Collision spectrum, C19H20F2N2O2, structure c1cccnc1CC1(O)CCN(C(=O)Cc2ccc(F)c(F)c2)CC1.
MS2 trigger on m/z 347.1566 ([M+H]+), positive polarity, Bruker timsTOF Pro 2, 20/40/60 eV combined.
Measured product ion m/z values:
329.1466 100 C19H19F2N2O+
158.0974 94
146.0974 39
175.1240 25
143.0739 21
130.0661 20
347.1575 16 C19H21F2N2O2+
127.0363 16 C7H5F2+
CCS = 173.3
